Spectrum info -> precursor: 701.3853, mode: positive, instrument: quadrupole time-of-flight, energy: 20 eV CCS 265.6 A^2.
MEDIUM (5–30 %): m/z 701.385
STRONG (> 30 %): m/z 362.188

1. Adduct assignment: [2M+Na]+
2. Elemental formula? C17H29N3O2S
